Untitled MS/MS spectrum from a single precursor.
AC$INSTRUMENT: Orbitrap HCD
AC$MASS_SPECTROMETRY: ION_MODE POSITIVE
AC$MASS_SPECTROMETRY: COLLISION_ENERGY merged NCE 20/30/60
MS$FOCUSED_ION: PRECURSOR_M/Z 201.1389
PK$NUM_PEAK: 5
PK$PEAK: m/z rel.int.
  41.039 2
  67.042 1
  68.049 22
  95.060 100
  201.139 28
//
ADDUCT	[M+H]+
FORMULA	C13H16N2
GROUPS	benzene ring; imidazole
SMILES	Cc1cccc(C(C)c2cnc[nH]2)c1C
NAME	4-[(1S)-1-(2,3-dimethylphenyl)ethyl]-1H-imidazole
